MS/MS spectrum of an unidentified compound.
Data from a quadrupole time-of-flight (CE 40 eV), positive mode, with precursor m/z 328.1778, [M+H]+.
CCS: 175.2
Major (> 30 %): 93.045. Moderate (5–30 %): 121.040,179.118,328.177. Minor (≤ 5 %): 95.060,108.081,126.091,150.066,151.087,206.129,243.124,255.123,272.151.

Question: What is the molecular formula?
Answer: C17H21N5O2
Question: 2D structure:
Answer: CCc1nnc(C23CCCC2CN(C(=O)c2nccnc2C)C3)o1
